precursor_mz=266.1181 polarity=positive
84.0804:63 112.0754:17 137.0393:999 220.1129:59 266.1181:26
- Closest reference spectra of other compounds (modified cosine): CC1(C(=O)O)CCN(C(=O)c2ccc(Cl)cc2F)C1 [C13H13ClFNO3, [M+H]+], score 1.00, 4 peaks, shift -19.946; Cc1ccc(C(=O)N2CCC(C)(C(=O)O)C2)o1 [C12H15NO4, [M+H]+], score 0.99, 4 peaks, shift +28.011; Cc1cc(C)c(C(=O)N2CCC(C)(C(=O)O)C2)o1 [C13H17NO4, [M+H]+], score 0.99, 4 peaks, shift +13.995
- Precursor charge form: [M+H]+
- Anyone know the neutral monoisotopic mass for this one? 265.1114
- Candidate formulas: C9H17ClFN5O (+1.0 ppm), C8H17FN5O2P (+1.6 ppm), C14H16FNO3 (-2.3 ppm); 11 CHNOPSFCl formulas within 5 ppm
- Which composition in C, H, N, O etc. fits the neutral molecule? C14H16FNO3
- Exercise: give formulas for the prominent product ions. 220.1129 C13H15FNO+; 137.0393 C8H6FO+; 84.0804 C5H10N+
- Elucidated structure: Cc1ccc(C(=O)N2CCC(C)(C(=O)O)C2)cc1F
- Compound: 1-(3-fluoro-4-methylbenzoyl)-3-methylpyrrolidine-3-carboxylic acid
- Instrument: Orbitrap ID-X
- Collision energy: 30% (normalized)
